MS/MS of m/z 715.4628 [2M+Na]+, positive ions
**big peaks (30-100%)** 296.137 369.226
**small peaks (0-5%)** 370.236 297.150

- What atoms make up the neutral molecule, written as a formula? C19H30N4O2
- Peak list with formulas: 369.226 C19H30N4NaO2+, 296.137 C15H19N3NaO2+
- Connectivity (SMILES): CC(C)N(C)C(=O)NC(Cc1ccccc1)C(=O)N1CCN(C)CC1
- MS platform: Bruker timsTOF Pro 2
- Collision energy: 60 eV
- Collision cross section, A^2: 274.0
